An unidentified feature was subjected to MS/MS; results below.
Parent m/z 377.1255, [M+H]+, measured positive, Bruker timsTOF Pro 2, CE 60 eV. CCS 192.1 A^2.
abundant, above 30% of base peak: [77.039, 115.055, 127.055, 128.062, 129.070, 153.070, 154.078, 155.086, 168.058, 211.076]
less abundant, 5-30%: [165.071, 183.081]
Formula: C20H16N4O4
Name: 1-methyl-5-[5-(2-methyl-4-phenoxyphenyl)-1,2,4-oxadiazol-3-yl]-1,2,3,4-tetrahydropyrimidine-2,4-dione
Smiles: Cc1cc(Oc2ccccc2)ccc1-c1nc(-c2cn(C)c(=O)[nH]c2=O)no1
